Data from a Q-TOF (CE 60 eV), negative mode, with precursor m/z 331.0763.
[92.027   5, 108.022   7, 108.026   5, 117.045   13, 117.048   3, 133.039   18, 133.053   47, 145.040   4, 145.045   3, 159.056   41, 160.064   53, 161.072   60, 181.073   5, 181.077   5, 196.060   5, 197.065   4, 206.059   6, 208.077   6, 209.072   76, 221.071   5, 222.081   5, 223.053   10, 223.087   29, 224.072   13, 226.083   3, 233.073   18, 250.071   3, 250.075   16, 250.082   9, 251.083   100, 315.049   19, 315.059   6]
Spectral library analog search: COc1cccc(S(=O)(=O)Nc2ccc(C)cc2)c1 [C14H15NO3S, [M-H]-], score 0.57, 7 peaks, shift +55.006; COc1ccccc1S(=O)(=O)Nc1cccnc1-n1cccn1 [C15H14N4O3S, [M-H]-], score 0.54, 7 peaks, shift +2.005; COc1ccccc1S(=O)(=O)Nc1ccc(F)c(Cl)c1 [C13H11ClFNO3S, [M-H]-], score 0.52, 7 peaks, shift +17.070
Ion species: [M-H]-
Formulas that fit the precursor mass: C16H16N2O4S (+1.5 ppm), C9H13F5N6S (-2.0 ppm), C19H12F4O (+3.5 ppm), C11H17ClN6O2S (+4.1 ppm), C11H22FO6PS (-6.9 ppm); 84 CHNOPSFCl formulas within 10 ppm
Candidate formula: C16H16N2O4S
Product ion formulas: 315.049 C15H11N2O4S-, 161.072 C9H9N2O-, 160.064 C9H8N2O-, 159.056 C9H7N2O-, 133.053 C8H7NO-
Structure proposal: COc1ccccc1S(=O)(=O)Nc1ccc2c(c1)CCC(=O)N2
